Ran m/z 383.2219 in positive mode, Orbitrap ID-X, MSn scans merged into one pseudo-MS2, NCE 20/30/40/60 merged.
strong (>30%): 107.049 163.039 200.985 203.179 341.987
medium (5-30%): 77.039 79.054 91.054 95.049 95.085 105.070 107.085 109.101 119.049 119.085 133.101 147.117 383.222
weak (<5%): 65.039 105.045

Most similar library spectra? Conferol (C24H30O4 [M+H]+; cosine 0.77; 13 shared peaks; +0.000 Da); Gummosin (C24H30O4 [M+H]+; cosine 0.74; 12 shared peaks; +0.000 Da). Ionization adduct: [M+H-H2O]+. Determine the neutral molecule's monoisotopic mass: 400.2250. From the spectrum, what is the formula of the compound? C24H32O5. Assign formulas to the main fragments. 203.179 C15H23+; 163.039 C9H7O3+; 77.039 C6H5+. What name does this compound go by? 7-[(2,6-dihydroxy-2,5,5,8a-tetramethyl-3,4,4a,6,7,8-hexahydro-1H-naphthalen-1-yl)methoxy]chromen-2-one. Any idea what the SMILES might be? CC1(O)CCC2C(C)(C)C(O)CCC2(C)C1COc1ccc2ccc(=O)oc2c1. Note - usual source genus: Ferula.
